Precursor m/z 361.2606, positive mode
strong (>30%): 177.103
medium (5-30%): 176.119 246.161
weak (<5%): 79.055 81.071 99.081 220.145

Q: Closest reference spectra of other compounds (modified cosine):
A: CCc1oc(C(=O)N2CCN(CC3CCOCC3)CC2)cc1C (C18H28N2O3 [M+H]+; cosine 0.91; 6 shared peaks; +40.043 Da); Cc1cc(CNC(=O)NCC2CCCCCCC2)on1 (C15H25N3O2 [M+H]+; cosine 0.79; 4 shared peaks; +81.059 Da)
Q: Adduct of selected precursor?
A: [M+H]+
Q: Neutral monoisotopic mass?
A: 360.2525
Q: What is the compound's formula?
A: C20H32N4O2
Q: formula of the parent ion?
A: C20H33N4O2+
Q: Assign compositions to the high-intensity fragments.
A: 246.161 C14H20N3O+; 220.145 C12H18N3O+; 177.103 C10H13N2O+; 176.119 C10H14N3+
Q: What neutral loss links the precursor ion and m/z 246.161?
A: C6H13NO
Q: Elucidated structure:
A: C1(c2cc(C(=O)N3CCN(CC4CCOCC4)CC3)[nH]n2)CCCCC1
Q: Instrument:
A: Bruker timsTOF Pro 2
Q: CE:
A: 60 eV
Q: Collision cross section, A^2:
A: 201.0
